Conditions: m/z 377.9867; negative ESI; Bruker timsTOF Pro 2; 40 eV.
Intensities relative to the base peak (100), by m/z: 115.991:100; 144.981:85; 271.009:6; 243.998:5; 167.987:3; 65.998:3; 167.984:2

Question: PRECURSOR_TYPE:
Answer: [M-H]-
Question: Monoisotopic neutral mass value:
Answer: 378.9938
Question: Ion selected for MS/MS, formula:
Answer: C13H8Cl2F2N3O4-
Question: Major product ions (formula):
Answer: 144.981 C4H2ClN2O2-
Question: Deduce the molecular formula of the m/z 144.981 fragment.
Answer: C4H2ClN2O2-
Question: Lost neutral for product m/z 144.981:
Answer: C9H6ClF2NO2
Question: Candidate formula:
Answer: C13H9Cl2F2N3O4
Question: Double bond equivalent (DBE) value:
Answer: 9
Question: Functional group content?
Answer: amide; benzene ring; pyrimidine; aryl chloride
Question: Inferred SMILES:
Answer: O=C(Cn1cc(Cl)c(=O)[nH]c1=O)Nc1ccc(OC(F)F)c(Cl)c1
Question: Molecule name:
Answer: 2-(5-chloro-2,4-dioxo-1,2,3,4-tetrahydropyrimidin-1-yl)-N-[3-chloro-4-(difluoromethoxy)phenyl]acetamide
